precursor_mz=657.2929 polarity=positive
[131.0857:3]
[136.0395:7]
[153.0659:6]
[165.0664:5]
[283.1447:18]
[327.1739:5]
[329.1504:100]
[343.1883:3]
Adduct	[2M+H]+
Formula	C18H20N2O4
Fragments	329.1504 C18H21N2O4+; 283.1447 C17H19N2O2+; 165.0664 C8H9N2O2+; 153.0659 C7H9N2O2+; 136.0395 C7H6NO2+
Name	2-{[(1-methyl-2-oxo-1,2-dihydropyridin-4-yl)formamido]methyl}-2-phenylbutanoic acid
Smiles	CCC(CNC(=O)c1ccn(C)c(=O)c1)(C(=O)O)c1ccccc1
Instrument	Bruker timsTOF Pro 2
Collision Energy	20/40/60 eV combined
Ccs	240.5
